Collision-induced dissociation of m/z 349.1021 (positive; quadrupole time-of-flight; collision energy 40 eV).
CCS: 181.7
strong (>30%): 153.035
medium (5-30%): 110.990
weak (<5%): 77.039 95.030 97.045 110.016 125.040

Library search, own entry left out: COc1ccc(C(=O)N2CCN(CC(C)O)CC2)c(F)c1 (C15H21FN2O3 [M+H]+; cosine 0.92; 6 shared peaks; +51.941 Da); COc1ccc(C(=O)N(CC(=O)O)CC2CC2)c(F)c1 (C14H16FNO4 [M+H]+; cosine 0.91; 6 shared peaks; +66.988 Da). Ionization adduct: [M+H]+. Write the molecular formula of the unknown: C17H17FN2O3S. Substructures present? amide; methoxy; benzene ring; piperazine; thiophene; aryl fluoride. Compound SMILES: s1cccc1C(=O)N1CCN(C(=O)c2ccc(OC)cc2F)CC1.
